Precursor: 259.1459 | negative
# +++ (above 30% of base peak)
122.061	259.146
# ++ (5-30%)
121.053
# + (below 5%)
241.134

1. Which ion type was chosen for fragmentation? [M-H]-
2. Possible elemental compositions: C8H20N8S (0.0 ppm), C15H20N2O2 (+2.7 ppm), C14H25ClO2 (-4.3 ppm), C10H20F4N2O (+7.7 ppm); 8 CHNOPSFCl formulas within 10 ppm
3. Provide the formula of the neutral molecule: C15H20N2O2
4. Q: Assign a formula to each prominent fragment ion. 122.061 C7H8NO-; 121.053 C7H7NO-
5. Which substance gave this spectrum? 3-amino-N-(2-hydroxy-5-methylphenyl)bicyclo[2.2.1]heptane-2-carboxamide
6. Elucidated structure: Cc1ccc(O)c(NC(=O)C2C3CCC(C3)C2N)c1
7. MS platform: Bruker timsTOF Pro 2
8. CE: 20/40/60 eV combined
9. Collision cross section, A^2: 165.8
